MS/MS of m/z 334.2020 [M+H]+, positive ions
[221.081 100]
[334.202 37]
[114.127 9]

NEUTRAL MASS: 333.1940
FORMULA: C19H27NO4
CLASS: Cinnamic acids and derivatives
SMILES: COc1cc(C=CC(=O)N2CCCCCCC2)cc(OC)c1OC
NAME: Cinoctramide
INSTRUMENT: Orbitrap ID-X
COLLISION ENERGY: 20% (normalized)
